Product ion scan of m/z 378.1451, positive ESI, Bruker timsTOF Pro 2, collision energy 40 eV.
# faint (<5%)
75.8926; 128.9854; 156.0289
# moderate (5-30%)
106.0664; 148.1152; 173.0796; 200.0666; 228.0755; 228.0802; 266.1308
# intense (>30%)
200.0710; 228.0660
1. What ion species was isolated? [M+H]+
2. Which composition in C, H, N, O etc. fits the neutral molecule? C21H19N3O4
3. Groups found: amide, benzene ring, furan
4. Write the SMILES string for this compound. Cc1ccc(C(=O)Nc2ccc(CC(N)=O)cc2)cc1NC(=O)c1ccco1
5. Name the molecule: N-(5-{[4-(carbamoylmethyl)phenyl]carbamoyl}-2-methylphenyl)furan-2-carboxamide
